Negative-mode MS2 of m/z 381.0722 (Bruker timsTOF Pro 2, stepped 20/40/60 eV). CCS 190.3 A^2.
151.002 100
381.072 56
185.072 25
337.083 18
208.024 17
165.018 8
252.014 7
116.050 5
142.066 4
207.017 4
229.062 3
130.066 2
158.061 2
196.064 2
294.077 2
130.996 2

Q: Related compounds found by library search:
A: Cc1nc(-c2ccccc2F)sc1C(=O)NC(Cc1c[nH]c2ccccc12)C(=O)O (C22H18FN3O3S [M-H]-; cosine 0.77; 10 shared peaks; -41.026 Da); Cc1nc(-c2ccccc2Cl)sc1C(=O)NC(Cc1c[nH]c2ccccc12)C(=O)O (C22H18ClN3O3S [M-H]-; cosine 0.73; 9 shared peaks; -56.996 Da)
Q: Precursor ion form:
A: [M-H]-
Q: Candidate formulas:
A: C20H15FN2O3S (+1.9 ppm), C17H22ClF3S2 (-2.3 ppm), C17H19O8P (-6.0 ppm), C20H12F2N2O4 (+7.8 ppm); 192 CHNOPSFCl formulas within 10 ppm
Q: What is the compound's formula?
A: C20H15FN2O3S
Q: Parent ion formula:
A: C20H14FN2O3S-
Q: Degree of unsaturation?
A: 14
Q: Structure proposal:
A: [nH]1cc(CC(NC(=O)c2cc3cc(F)ccc3s2)C(=O)O)c2ccccc12
